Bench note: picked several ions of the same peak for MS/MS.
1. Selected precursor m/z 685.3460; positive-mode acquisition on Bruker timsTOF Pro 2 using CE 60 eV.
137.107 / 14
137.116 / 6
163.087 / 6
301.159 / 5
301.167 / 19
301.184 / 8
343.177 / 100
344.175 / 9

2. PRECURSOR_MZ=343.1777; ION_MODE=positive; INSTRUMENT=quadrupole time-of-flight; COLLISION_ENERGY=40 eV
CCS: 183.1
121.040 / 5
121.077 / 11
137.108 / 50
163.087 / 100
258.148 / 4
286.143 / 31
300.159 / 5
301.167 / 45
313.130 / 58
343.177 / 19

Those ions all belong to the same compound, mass 342.1694 from 685.3460 as [2M+H]+; 342.1704 from 343.1777 as [M+H]+.
1. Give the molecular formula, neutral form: C18H22N4O3
2. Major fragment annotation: from the [2M+H]+ precursor, 343.177 C18H23N4O3+, 301.167 C16H21N4O2+, 163.087 C9H11N2O+, 137.107 C8H13N2+
3. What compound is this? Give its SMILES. COc1cc(NC(=O)c2cnc3n2CCCCC3)ccc1NC(C)=O
